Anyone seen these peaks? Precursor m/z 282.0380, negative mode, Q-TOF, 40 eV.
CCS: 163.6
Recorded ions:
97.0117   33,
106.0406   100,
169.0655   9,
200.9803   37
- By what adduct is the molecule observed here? [M-H]-
- Assigned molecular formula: C11H13N3O2S2
- Substructure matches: aniline nitrogen; sulfonamide; thiophene; pyrimidine
- Structure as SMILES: Cc1cc(C)nc(NS(=O)(=O)c2ccc(C)s2)n1
